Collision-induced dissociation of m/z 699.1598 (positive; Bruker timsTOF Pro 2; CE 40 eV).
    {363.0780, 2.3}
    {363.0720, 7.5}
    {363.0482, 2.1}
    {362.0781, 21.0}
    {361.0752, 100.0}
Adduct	[2M+Na]+
Formula	C16H19ClN2O2S
